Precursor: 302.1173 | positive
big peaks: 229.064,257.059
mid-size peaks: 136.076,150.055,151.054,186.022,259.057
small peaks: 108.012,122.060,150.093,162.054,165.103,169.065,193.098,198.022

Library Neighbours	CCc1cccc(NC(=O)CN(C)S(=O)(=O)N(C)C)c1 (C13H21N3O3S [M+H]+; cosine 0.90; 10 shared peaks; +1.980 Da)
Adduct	[M+H]+
Candidate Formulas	C12H19N3O4S (+1.3 ppm), C13H12FN7O (+4.3 ppm), C12H22ClF2NOS (+7.2 ppm), C11H22F2NO2PS (+7.7 ppm), C14H17F2NO4 (-8.4 ppm); 44 CHNOPSFCl formulas within 10 ppm
Formula	C12H19N3O4S
Fragments	257.059 C10H13N2O4S+, 229.064 C9H13N2O3S+, 150.055 C8H8NO2+, 136.076 C8H10NO+, 108.012 C2H6NO2S+
Neutral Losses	C2H7N (dimethylamine or ethylamine) to 257.059
Smiles	CN(C)S(=O)(=O)N(C)CC(=O)Nc1cccc(OC)c1
Instrument	Bruker timsTOF Pro 2
Collision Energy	20 eV
Ccs	166.7
